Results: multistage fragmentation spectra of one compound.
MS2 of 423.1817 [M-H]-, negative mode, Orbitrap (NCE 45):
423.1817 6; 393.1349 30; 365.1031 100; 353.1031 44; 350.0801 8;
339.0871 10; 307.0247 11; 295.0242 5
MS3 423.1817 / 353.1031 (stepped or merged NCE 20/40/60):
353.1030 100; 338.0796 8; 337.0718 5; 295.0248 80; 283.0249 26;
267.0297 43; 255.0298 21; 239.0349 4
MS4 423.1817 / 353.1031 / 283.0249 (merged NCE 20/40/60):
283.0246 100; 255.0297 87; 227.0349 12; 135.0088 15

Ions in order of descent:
C25H27O6-, minus C5H10 gives C20H17O6-, minus C5H10 gives C15H7O6-
- Give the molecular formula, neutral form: C25H28O6
- Structural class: Organoheterocyclic compounds / Benzopyrans
- Putative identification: Cowaxanthone B
- Top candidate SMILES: COc1cc2oc3cc(O)c(CC=C(C)C)c(O)c3c(=O)c2c(CC=C(C)C)c1OC
- Organisms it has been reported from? Garcinia cowa
